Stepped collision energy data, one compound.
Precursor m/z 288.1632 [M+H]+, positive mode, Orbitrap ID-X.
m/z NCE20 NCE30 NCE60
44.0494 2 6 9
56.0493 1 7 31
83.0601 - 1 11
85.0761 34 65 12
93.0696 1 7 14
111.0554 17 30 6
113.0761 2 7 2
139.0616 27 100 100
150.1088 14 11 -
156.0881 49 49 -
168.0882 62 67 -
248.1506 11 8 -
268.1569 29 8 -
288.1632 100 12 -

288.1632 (C12H20F2N5O+) rules the low-energy spectrum, and 139.0616 (C5H7N4O+) rules the high-energy one.
Question: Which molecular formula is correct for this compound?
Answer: C12H19F2N5O
Question: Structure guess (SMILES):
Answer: Cc1c(NC(=O)NCC2CCCCC2(F)F)nnn1C
